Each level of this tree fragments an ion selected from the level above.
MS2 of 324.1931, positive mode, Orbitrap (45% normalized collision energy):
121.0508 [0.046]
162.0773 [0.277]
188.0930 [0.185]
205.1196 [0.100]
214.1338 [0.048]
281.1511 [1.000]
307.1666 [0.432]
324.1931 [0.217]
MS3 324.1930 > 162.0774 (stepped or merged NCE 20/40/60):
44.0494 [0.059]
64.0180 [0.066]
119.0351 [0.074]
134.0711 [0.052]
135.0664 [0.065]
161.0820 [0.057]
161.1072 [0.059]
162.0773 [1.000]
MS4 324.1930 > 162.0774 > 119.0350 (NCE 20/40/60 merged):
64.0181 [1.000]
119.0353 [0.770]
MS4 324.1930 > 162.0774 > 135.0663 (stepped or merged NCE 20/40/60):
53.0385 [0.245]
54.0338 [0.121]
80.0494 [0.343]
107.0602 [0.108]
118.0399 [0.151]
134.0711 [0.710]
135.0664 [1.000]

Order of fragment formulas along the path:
C17H22N7+ -(C10H14N2)-> C7H8N5+ -(C2H5N)-> C5H3N4+
C17H22N7+ -(C10H14N2)-> C7H8N5+ -(CHN)-> C6H7N4+
{"adduct": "[M+H]+", "formula": "C17H21N7", "smiles": "NCCn1ncc2c(N3CCN(c4ccccc4)CC3)ncnc21"}
